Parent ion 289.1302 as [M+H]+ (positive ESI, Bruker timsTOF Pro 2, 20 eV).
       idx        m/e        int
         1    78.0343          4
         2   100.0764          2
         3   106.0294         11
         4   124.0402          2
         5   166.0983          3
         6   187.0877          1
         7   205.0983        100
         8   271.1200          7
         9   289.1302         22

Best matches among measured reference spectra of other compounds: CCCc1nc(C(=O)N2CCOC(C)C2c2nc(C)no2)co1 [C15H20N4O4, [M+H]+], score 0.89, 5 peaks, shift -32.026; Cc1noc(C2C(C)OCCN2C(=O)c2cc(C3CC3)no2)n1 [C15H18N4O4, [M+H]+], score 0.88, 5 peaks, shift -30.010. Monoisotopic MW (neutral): 288.1222. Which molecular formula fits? C14H16N4O3. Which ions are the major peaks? 271.1200 C14H15N4O2+, 205.0983 C11H13N2O2+, 166.0983 C8H12N3O+, 106.0294 C6H4NO+, 78.0343 C5H4N+. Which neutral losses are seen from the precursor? H2O (water) to 271.1200. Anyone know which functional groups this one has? amide; pyridine; morpholine. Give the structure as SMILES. Cc1noc(C2C(C)OCCN2C(=O)c2ccccn2)n1.
